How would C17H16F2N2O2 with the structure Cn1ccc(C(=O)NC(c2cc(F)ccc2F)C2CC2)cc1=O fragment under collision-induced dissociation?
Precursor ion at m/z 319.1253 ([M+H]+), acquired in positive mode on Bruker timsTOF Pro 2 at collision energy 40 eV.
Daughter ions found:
strong (>30%): 153.067 [C7H9N2O2+] 109.053
medium (5-30%): 127.036 [C7H5F2+]
weak (<5%): 108.045 98.097 167.067 [C10H9F2+] 80.050 [C5H6N+] 319.124 [C17H17F2N2O2+] 125.071 [C6H9N2O+] 136.040 [C7H6NO2+]
